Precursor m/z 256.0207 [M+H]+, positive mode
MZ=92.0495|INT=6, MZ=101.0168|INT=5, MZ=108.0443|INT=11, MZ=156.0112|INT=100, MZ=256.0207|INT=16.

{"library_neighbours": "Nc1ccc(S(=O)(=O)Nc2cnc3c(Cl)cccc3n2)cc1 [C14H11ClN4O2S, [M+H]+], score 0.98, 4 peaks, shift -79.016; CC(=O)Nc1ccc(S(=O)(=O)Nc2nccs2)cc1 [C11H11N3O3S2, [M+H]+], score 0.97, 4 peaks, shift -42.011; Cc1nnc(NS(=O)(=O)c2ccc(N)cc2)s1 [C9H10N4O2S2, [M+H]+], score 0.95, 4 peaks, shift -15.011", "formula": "C9H9N3O2S2", "fragments": "156.0112 C6H6NO2S+, 101.0168 C3H5N2S+, 92.0495 C6H6N+", "class": "Benzenesulfonamides", "smiles": "Nc1ccc(S(=O)(=O)Nc2nccs2)cc1", "name": "sulfathiazole", "instrument": "Orbitrap ID-X", "collision_energy": "20% (normalized)"}
